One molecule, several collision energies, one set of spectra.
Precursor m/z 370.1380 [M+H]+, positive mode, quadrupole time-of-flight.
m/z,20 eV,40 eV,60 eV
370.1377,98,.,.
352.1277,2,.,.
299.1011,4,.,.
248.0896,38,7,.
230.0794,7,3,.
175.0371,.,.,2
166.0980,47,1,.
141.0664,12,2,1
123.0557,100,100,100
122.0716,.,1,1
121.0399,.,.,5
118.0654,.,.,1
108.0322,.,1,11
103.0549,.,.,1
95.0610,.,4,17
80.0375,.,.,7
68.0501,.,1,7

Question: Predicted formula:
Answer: C17H18F3N3O3
Question: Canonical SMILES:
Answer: CCc1nc[nH]c1C(=O)N1CCOC(c2cccc(OC(F)(F)F)c2)C1
